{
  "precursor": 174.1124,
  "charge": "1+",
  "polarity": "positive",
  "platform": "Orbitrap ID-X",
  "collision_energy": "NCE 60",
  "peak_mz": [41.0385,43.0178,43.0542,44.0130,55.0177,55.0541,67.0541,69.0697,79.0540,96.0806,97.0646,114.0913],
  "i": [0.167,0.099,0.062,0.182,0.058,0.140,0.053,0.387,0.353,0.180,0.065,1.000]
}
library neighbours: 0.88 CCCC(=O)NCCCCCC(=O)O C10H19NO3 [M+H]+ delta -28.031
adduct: [M+H]+
formula: C8H15NO3
name: 6-Acetamidohexanoic acid
smiles: CC(=O)NCCCCCC(=O)O
